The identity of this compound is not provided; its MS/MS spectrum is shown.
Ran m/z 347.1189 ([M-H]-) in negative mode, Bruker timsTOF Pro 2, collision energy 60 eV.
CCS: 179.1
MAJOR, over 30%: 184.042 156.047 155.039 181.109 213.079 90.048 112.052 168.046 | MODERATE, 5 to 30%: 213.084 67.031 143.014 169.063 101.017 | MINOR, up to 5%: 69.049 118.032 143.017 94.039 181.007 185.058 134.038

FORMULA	C16H20N4O3S
SMILES	CCn1c(SCc2cccc(C(=O)O)c2)nnc1N1CCOCC1
